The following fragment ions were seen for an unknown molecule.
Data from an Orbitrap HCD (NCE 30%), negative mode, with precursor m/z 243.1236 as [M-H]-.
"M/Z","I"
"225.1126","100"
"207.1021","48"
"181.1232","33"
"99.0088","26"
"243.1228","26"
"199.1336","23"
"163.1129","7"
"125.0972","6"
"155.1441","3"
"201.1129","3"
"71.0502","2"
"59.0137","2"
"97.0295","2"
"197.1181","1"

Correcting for [M-H]-, the parent compound comes out at 243.1236 + 1.0073 = 244.1309 Da.
At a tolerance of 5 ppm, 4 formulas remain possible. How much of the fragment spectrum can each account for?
C12H20O5 -0.8 ppm, 81%
C8H16F4N4 -1.0 ppm, 0%
C13H24S2 -4.4 ppm, 0%
C13H21FOS +4.8 ppm, 46%
Only C12H20O5 explains m/z 181.1232, assigning it to C11H17O2-; C13H21FOS does not.
C12H20O5 is favoured by the fragmentation data (-0.8 ppm; RDBE 3).
Peak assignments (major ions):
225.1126 C12H17O4-, loss of water (H2O)
207.1021 C12H15O3-, loss of two waters (H4O2)
199.1336 C11H19O3-, loss of carbon dioxide (CO2)
181.1232 C11H17O2-, loss of CH2O3
99.0088 C4H3O3-, loss of C8H16O2
Annotation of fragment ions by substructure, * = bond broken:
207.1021 *C(=O)CCCCCCCC(=O)CCC(*)=O
99.0088 *C(=O)CCC(=O)O
Assign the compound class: Medium-chain keto acids and derivatives
Record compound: 4-Oxododecanedioic acid [C12H20O5] O=C(O)CCCCCCCC(=O)CCC(=O)O
